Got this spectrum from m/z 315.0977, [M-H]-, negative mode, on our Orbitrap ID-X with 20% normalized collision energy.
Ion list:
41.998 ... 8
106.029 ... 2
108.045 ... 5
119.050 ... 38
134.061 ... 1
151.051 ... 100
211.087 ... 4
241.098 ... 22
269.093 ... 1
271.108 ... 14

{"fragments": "241.098 C14H13N2O2-, 151.051 C7H7N2O2-, 119.050 C8H7O-", "diagnostic_ions": "41.998 = cyanate", "formula": "C16H16N2O5", "rdbe": "10", "smiles": "COc1ccc(C(=O)NCc2ccc(OC)c(C(=O)O)c2)cn1"}
